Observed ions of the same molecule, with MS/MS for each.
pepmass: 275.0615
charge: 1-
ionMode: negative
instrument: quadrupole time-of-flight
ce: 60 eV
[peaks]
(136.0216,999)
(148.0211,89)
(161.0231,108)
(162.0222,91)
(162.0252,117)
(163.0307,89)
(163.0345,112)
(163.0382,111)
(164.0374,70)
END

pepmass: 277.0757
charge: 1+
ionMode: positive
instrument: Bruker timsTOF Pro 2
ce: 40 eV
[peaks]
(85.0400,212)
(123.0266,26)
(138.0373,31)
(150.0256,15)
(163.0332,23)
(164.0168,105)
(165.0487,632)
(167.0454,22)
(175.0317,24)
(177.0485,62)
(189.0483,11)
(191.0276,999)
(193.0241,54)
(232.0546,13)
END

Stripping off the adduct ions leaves 276.0688 from 275.0615 as [M-H]-; 276.0684 from 277.0757 as [M+H]+.
Give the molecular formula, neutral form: C12H12N4O2S
Exercise: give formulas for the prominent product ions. from the [M+H]+ precursor, 191.0276 C9H7N2OS+; 177.0485 C9H9N2S+; 165.0487 C8H9N2S+; 85.0400 C3H5N2O+
Propose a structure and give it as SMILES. c12cc(C)ccc1nc(NC(=O)C1CNC(=O)N1)s2
